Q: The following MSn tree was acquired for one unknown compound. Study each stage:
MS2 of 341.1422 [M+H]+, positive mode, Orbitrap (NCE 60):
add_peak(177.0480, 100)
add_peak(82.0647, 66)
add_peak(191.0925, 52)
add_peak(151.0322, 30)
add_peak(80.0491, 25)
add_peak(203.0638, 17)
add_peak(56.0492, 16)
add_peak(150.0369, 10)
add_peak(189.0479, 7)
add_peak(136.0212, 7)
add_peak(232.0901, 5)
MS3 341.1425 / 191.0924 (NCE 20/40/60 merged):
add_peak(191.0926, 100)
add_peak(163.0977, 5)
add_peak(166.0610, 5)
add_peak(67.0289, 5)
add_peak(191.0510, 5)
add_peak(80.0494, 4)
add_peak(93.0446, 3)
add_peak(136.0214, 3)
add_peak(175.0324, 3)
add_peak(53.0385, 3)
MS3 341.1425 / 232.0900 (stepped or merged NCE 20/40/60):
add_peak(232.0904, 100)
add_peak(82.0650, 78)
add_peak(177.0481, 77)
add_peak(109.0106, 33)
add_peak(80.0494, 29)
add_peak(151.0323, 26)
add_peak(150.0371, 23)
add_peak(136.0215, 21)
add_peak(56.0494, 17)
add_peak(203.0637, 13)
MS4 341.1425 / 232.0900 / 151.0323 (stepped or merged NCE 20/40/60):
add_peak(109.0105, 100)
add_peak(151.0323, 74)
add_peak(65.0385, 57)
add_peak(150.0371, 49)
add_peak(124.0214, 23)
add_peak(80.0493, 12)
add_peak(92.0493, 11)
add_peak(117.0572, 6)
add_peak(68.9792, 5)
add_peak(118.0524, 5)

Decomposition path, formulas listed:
C18H21N4OS+, minus C6H7NO gives C12H14N3S+, minus C5H7N gives C7H7N2S+
{"formula": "C18H20N4OS", "smiles": "c1ccc2sc(N3CCN(Cc4cc(C5CC5)on4)CC3)nc2c1", "name": "2-{4-[(5-cyclopropyl-1,2-oxazol-3-yl)methyl]piperazin-1-yl}-1,3-benzothiazole"}
